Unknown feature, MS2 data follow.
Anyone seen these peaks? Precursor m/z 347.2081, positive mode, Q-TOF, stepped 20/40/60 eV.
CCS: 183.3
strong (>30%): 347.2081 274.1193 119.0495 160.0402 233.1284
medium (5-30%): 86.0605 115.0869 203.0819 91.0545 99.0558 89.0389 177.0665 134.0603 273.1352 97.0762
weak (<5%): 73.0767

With [M+H]+ as the ion type, we get M = 347.2081 - 1.0073 = 346.2008.
Tolerance 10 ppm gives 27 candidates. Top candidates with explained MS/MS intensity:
C18H26N4O3 +1.0 ppm, 100%
C11H26N10OS -1.0 ppm, 100%
C13H27ClN8O +3.4 ppm, 81%
C12H27N8O2P +3.9 ppm, 78%
C16H23FN8 -6.2 ppm, 78%
Coverage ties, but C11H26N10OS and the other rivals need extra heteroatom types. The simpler C18H26N4O3 is right (+1.0 ppm; RDBE 8).
Main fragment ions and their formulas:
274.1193 C14H16N3O3+, loss of C4H11N
233.1284 C13H17N2O2+, loss of C5H10N2O
160.0402 C9H6NO2+, loss of C9H21N3O
119.0495 C8H7O+, loss of C10H20N4O2
86.0605 C4H8NO+, loss of C14H19N3O2
Result: N-({3-[(butan-2-yl)carbamoyl]phenyl}methyl)-5-oxo-1,4-diazepane-1-carboxamide | C18H26N4O3 | CCC(C)NC(=O)c1cccc(CNC(=O)N2CCNC(=O)CC2)c1
